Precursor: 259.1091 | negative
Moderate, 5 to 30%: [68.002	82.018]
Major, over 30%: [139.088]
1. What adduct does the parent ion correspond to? [M-H]-
2. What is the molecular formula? C14H16N2O3
3. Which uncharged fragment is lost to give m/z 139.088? C7H4O2
4. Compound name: 3-[5-(2,2-dimethylpropyl)-1,2,4-oxadiazol-3-yl]benzoic acid
5. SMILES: CC(C)(C)Cc1nc(-c2cccc(C(=O)O)c2)no1
6. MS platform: Bruker timsTOF Pro 2
7. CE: 60 eV
8. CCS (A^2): 174.3
